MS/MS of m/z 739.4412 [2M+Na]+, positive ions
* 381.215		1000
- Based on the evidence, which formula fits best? C21H30N2O3
- Annotate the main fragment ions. 381.215 C21H30N2NaO3+
- Which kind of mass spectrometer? Bruker timsTOF Pro 2
- CE: 20 eV
- CCS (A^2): 270.0
